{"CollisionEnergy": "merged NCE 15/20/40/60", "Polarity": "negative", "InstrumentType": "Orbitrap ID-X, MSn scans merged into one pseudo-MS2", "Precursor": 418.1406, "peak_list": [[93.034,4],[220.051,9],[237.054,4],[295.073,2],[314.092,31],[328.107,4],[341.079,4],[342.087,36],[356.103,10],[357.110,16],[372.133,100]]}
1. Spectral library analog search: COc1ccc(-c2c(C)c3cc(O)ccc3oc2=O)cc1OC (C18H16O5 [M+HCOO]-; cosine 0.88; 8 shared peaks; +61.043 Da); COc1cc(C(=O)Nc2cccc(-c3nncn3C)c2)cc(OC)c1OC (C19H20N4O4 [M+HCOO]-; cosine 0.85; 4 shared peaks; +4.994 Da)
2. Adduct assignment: [M+HCOO]-
3. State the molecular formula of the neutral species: C22H19N3O3
4. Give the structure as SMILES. COc1cc2ncnc(Nc3ccc(Oc4ccccc4)cc3)c2cc1OC
